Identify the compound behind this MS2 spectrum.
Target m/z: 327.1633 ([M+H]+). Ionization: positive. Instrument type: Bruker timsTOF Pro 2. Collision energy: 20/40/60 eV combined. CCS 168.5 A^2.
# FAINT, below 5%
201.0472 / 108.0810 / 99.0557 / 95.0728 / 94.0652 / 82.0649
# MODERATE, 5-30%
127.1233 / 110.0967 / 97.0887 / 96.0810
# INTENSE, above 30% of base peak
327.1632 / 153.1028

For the [M+H]+ case the neutral comes to 327.1633 - 1.0073 = 326.1560 Da.
Formula: C15H20F2N4O2, +1.8 ppm, RDBE 7 (one of 38 candidates at 10 ppm).
Identify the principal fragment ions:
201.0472 C8H7F2N2O2+, loss of C7H14N2
153.1028 C8H13N2O+, loss of C7H8F2N2O
127.1233 C7H15N2+, loss of C8H6F2N2O2
110.0967 C7H12N+, loss of C8H9F2N3O2
97.0887 C6H11N+, loss of C9H10F2N3O2
96.0810 C6H10N+, loss of C9H11F2N3O2
82.0649 C5H8N+, loss of C10H13F2N3O2
Portions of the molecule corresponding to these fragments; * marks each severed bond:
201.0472 *C(=O)Nc1cccnc1OCC(F)F
153.1028 *C(=O)N1CC2CCN(C)C2C1
127.1233 *N1CC2CCN(C)C2C1
110.0967 *CC1CCN(C)C1C*
Record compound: rac-(3aR,6aR)-N-[2-(2,2-difluoroethoxy)pyridin-3-yl]-1-methyl-octahydropyrrolo[2,3-c]pyrrole-5-carboxamide [C15H20F2N4O2] CN1CCC2CN(C(=O)Nc3cccnc3OCC(F)F)CC21
